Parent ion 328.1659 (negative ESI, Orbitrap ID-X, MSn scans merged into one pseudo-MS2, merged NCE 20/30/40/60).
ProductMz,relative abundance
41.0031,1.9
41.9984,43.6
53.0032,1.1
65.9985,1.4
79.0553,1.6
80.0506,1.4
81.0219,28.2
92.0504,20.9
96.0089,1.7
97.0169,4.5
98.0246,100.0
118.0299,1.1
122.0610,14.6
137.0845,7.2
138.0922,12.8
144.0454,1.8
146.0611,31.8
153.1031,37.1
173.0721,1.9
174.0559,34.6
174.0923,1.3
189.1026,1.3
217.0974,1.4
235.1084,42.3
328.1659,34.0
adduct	[M-H]-
neutral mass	329.1739
candidate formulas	C14H27F3NO2P (+0.1 ppm), C12H24N7O2P (+0.8 ppm), C18H23N3O3 (-2.3 ppm), C10H25ClFN7O2 (-3.2 ppm), C11H23N9OS (-4.4 ppm); 17 CHNOPSFCl formulas within 5 ppm
formula	C18H23N3O3
fragments	235.1084 C12H15N2O3-; 98.0246 C4H4NO2-; 41.9984 CNO-
smiles	CC1(C)CC(=O)CC(=NNC(=O)CCC(=O)Nc2ccccc2)C1
